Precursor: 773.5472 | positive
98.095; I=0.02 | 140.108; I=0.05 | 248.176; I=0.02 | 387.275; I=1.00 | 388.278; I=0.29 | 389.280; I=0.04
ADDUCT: [2M+H]+
NEUTRAL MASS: 386.2682
FORMULA: C22H34N4O2
SMILES: Cc1ccc(NC(=O)CC2CCN(C)CC2)cc1NC(=O)CN1CCCCC1
INSTRUMENT: Bruker timsTOF Pro 2
COLLISION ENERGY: 20/40/60 eV combined
CCS: 286.6
